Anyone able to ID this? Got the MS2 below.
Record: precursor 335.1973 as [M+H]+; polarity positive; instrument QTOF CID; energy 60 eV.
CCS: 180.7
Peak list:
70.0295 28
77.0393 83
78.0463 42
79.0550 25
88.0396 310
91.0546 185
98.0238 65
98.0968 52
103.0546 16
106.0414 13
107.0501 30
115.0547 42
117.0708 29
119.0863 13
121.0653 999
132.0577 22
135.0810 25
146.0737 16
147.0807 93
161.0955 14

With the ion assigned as [M+H]+, the free molecule has mass 335.1973 - 1.0073 = 334.1900.
With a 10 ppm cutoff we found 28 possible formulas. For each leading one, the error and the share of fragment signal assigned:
C11H26N8O2S +0.2 ppm, 89%
C18H26N2O4 +2.3 ppm, 99%
C12H27N6O3P +5.4 ppm, 91%
C11H23FN8O3 +6.9 ppm, 91%
C13H24F2N6O2 -8.5 ppm, 91%
Formula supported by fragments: C18H26N2O4, +2.3 ppm, RDBE 7.
Main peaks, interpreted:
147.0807 C10H11O+, loss of C8H16N2O3
121.0653 C8H9O+, loss of C10H18N2O3
115.0547 C9H7+, loss of C9H20N2O4
98.0968 C6H12N+, loss of C12H15NO4
98.0238 C4H4NO2+, loss of C14H23NO2
91.0546 C7H7+, loss of C11H20N2O4; benzyl/tropylium
88.0396 C3H6NO2+, loss of C15H21NO2
78.0463 C6H6+, loss of C12H21N2O4
77.0393 C6H5+, loss of C12H22N2O4; phenyl
Rough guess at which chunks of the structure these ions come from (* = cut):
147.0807 *CCC(*)c1ccc(OC)cc1
121.0653 *C(*)c1ccc(OC)cc1
98.0968 *C1CCCCCN1*
98.0238 *C(=O)CCNC(*)=O
We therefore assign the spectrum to COC(=O)NCCC(=O)N1CCCCCC1c1ccc(OC)cc1, a compound of formula C18H26N2O4.
